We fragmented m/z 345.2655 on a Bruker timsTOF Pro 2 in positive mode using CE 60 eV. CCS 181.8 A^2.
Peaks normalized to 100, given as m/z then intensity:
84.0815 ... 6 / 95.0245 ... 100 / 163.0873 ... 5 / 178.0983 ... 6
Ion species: [M+H]+. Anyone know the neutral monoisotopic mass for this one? 344.2576. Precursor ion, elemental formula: C20H33N4O+. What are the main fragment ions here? 178.0983 C9H12N3O+; 163.0873 C9H11N2O+; 95.0245 C4H3N2O+; 84.0815 C5H10N+. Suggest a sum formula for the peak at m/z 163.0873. C9H11N2O+. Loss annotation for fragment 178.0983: C11H21N. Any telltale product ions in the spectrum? 84.0815 = tetrahydropyridinium (piperidine type). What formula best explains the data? C20H32N4O. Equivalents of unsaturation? 7. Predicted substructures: amide; tertiary amine; piperidine; pyrazole. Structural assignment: O=C(c1ccnn1C1CCCC1)N1CCCC(N2CCCCCC2)C1.
